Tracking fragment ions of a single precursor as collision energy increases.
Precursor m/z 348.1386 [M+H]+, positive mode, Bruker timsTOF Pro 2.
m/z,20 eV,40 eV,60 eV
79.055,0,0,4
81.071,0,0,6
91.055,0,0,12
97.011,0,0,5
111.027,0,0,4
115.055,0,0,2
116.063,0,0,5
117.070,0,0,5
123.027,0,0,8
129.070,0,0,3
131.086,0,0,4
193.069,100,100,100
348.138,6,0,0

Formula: C17H21N3O3S
Smiles: O=C(c1csc(C2CCCCC2)c1)N1CCOCC1c1ncon1
